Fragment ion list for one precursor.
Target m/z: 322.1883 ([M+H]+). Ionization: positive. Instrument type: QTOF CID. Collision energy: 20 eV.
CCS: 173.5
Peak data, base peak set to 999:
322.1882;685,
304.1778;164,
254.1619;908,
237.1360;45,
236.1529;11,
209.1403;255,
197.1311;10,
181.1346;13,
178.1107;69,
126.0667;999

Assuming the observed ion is [M+H]+, M is 322.1883 - 1.0073 = 321.1810 Da.
Accurate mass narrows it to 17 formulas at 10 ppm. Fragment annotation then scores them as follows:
C12H24FN5O4 -0.7 ppm, 100%
C13H28N3O4P -2.2 ppm, 100%
C15H23N5O3 +2.9 ppm, 100%
Result: C15H23N5O3 (+2.9 ppm, RDBE 7). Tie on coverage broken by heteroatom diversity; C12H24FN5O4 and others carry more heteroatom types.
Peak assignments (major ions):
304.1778 C15H22N5O2+, loss of water (H2O)
254.1619 C11H20N5O2+, loss of C4H4O
237.1360 C11H17N4O2+, loss of C4H7NO
209.1403 C10H17N4O+, loss of C5H7NO2
178.1107 C8H12N5+, loss of C7H12O3
126.0667 C5H8N3O+, loss of C10H16N2O2
Annotation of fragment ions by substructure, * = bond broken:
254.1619 *NC1CCCCN(Cc2nn(C)c(=O)n2C)C1=O
237.1360 *C1CCCCN(Cc2nn(C)c(=O)n2C)C1=O
126.0667 *Cc1nn(C)c(=O)n1C
Identified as Cn1nc(CN2CCCCC(NC(=O)C3CC3)C2=O)n(C)c1=O (molecular formula C15H23N5O3).
